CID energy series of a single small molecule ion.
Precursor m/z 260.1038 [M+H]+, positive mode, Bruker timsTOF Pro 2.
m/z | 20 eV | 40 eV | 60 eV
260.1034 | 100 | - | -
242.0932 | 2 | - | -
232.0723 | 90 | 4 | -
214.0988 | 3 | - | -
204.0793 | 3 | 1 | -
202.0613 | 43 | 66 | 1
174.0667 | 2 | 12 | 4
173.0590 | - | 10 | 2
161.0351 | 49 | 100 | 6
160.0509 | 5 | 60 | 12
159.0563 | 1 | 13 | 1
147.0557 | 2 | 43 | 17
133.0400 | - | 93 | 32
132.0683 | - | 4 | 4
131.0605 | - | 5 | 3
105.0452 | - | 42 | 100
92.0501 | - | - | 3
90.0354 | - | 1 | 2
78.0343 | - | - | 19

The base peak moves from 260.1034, C13H14N3O3+, at the lowest energy to 105.0452, C6H5N2+, at the highest.
{"fragments": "232.0723 C11H10N3O3+; 202.0613 C10H8N3O2+; 174.0667 C9H8N3O+; 161.0351 C8H5N2O2+; 160.0509 C8H6N3O+; 133.0400 C7H5N2O+; 105.0452 C6H5N2+; 78.0343 C5H4N+", "formula": "C13H13N3O3", "smiles": "O=C(c1ccc2[nH]c(=O)[nH]c2c1)N1CCC12COC2"}
